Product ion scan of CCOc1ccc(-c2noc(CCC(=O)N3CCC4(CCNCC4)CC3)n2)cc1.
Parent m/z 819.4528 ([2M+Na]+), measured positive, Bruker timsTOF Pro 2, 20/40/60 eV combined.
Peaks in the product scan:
421.222 <100%> = C22H30N4NaO3+
259.142 <9%>
237.161 <6%>
185.068 <3%> = C9H10N2NaO+
819.453 <2%>
Collision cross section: 289.5
